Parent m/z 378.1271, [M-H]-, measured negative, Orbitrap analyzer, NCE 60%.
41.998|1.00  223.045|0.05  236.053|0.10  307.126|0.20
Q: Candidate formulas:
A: C13H25N5O4S2 (-1.1 ppm), C21H21N3O2S (-2.8 ppm), C10H26FN5O5S2 (-4.1 ppm); 59 CHNOPSFCl formulas within 5 ppm
Q: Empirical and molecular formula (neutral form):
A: C21H21N3O2S
Q: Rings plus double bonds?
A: 13
Q: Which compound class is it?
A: Organoheterocyclic compounds > Piperidines > Phenylpiperidines
Q: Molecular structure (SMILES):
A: NC1CCCN(c2c(C=C3SC(=O)NC3=O)cccc2-c2ccccc2)C1
